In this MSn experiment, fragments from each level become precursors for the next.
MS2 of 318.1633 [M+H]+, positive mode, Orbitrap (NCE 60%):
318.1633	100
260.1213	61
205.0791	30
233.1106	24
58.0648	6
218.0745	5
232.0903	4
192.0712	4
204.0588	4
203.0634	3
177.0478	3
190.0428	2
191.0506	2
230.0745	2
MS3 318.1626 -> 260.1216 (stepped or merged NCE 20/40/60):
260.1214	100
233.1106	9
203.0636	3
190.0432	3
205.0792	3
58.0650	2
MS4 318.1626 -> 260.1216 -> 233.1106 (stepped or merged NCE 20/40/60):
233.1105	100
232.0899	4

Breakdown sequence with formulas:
C17H24N3OS+ -(C3H6O)-> C14H18N3S+ -(CHN)-> C13H17N2S+
Predicted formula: C17H23N3OS
Suggested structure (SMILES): CC1CN(c2ncnc3sc4c(c23)CCCCC4)CC(C)O1
